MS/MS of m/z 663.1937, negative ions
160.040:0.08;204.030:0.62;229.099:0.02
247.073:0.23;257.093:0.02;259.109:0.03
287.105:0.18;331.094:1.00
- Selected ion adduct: [2M-H]-
- Chemical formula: C16H16N2O6
- Inferred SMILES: CN1C(=O)c2ccc(C(=O)N3CCOC(CC(=O)O)C3)cc2C1=O
- Instrument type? Bruker timsTOF Pro 2
- Collision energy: 40 eV
- CCS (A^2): 233.5
